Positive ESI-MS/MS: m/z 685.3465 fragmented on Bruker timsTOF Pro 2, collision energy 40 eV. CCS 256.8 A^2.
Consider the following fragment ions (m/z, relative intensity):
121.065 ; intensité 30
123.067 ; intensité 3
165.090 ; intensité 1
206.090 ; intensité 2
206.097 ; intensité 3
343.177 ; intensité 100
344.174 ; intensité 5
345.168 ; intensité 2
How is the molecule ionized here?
[2M+H]+
Determine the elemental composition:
C18H22N4O3
SMILES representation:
COc1ccc(CNC(=O)C2CCN(c3cc(O)ncn3)CC2)cc1
